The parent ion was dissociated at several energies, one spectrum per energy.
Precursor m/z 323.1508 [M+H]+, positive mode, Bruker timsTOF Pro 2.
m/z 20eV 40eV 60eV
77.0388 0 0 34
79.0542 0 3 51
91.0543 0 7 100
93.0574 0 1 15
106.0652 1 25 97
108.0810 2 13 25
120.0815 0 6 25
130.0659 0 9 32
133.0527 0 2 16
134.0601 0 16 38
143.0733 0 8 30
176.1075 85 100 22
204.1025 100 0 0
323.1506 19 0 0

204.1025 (C12H14NO2+) is most intense at low collision energy but is overtaken by 91.0543 (C7H7+) at high collision energy.
fragments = 204.1025 C12H14NO2+; 176.1075 C11H14NO+; 143.0733 C10H9N+; 134.0601 C8H8NO+; 130.0659 C9H8N+; 120.0815 C8H10N+; 108.0810 C7H10N+; 106.0652 C7H8N+
formula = C18H18N4O2
smiles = N#Cc1cccnc1NCc1cccc(NC(=O)C2CCCO2)c1
